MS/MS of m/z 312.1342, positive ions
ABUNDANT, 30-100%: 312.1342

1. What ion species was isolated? [M+H]+
2. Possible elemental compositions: C17H17N3O3 (-0.2 ppm), C9H18F5N3O3 (+0.3 ppm), C13H21F3NO2P (+2.3 ppm), C12H20F3N3OS (-3.2 ppm); 18 CHNOPSFCl formulas within 5 ppm
3. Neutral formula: C17H17N3O3
4. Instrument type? Orbitrap ID-X
5. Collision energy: NCE 15%
